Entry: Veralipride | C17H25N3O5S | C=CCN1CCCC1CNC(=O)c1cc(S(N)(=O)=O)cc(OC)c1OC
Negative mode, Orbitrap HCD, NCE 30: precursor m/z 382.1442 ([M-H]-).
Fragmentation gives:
79.981 (4, H2NO2S-), 107.037 (3, C6H5NO-), 122.061 (11, C7H8NO-), 156.012 (5, C6H6NO2S-), 170.999 (10, C6H5NO3S-), 186.023 (100, C7H8NO3S-), 303.159 (3), 382.144 (8, C17H24N3O5S-)
